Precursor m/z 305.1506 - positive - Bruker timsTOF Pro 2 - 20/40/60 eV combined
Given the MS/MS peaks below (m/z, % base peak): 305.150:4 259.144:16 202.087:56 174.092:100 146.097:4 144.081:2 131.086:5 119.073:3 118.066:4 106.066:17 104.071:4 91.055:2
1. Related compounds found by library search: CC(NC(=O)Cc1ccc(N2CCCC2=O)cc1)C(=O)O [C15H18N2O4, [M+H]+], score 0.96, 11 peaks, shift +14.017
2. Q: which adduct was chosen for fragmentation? [M+H]+
3. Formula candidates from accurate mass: C8H22ClFN6O3 (+2.4 ppm), C15H25ClO4 (-2.7 ppm), C16H20N2O4 (+3.3 ppm), C16H23ClF2O (+9.1 ppm); 31 CHNOPSFCl formulas within 10 ppm
4. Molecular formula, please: C16H20N2O4
5. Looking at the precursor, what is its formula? C16H21N2O4+
6. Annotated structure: CCC(NC(=O)Cc1ccc(N2CCCC2=O)cc1)C(=O)O
